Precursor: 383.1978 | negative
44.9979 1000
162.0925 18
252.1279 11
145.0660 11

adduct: [M+HCOO]-
candidate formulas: C21H26N2O2 (+0.5 ppm), C18H30ClF3 (+2.3 ppm), C13H30N4O4S (+2.4 ppm), C16H27ClN6 (+3.0 ppm), C20H31ClO2 (-4.9 ppm); 15 CHNOPSFCl formulas within 5 ppm
formula: C21H26N2O2
precursor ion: C22H27N2O4-
smiles: c1ccc(CCC(=O)NC(c2cccnc2)C2CCOCC2)c(C)c1
instrument: Orbitrap ID-X
collision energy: NCE 60%
